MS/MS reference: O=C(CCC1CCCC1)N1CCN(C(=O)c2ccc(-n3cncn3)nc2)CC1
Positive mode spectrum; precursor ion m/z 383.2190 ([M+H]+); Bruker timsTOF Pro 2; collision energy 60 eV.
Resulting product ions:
77.0397 → 3
79.0551 → 17
81.0710 → 4
87.0923 → 11
91.0297 → 15
107.0862 → 4
113.0718 → 2
118.0410 → 19
119.0247 → 4
146.0361 → 100
148.0519 → 10
173.0473 → 17
189.0780 → 3
194.1546 → 3
232.1204 → 4
